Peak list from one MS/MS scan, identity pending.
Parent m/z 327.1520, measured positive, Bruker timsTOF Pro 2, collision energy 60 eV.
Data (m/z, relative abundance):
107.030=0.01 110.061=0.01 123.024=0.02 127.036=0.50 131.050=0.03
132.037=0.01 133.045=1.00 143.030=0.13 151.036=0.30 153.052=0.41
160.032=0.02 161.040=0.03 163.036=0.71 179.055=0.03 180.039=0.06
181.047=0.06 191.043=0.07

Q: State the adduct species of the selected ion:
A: [M+H]+
Q: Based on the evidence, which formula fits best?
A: C16H20F2N2O3
Q: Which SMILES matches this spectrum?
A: N(C)(C)CCN(CC(=O)O)C(=O)C1CC1c1cccc(F)c1F
Q: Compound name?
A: 2-{1-[2-(2,3-difluorophenyl)cyclopropyl]-N-[2-(dimethylamino)ethyl]formamido}acetic acid
